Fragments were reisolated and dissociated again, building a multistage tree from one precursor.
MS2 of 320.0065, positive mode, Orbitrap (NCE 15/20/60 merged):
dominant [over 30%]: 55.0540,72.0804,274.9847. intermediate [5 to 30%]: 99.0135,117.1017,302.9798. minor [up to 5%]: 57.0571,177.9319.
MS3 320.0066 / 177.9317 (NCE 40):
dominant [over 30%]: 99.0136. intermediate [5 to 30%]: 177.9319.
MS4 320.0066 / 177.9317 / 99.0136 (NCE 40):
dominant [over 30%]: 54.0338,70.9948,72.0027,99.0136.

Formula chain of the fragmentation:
C10H15BrN3O2S+, minus C6H10N2O2 gives C4H5BrNS+, minus Br gives C4H5NS+
Q: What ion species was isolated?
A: [M+H]+
Q: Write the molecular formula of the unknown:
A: C10H14BrN3O2S
Q: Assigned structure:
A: CC(C)C(NC(=O)Nc1cscc1Br)C(N)=O
